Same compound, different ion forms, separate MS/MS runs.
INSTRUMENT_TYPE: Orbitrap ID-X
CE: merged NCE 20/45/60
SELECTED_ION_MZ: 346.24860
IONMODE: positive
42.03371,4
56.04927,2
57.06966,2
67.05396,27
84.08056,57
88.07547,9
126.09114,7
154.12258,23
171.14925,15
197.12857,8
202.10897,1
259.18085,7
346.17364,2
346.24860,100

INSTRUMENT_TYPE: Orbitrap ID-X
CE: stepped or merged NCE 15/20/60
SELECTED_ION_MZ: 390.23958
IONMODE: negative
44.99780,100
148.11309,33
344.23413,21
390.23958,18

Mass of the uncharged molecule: 345.2413 from 346.24860 as [M+H]+, 345.2414 from 390.23958 as [M+HCOO]-.
Formula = C20H31N3O2
Fragments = from the [M+H]+ precursor, 171.14925 C9H19N2O+; 154.12258 C9H16NO+; 88.07547 C4H10NO+; 84.08056 C5H10N+; 67.05396 C5H7+
Smiles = O=C(NCC1(N2CCOCC2)CCC1)Nc1ccc(C(C)(C)C)cc1
